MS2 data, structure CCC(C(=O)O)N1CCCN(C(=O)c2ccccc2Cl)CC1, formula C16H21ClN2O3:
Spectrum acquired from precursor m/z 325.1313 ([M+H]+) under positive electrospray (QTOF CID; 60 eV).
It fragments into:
STRONG: 111.000 [C6H4Cl+], 138.996 [C7H4ClO+]. MEDIUM: 75.023 [C6H3+]. WEAK: 74.016 [C6H2+].
CCS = 168.8
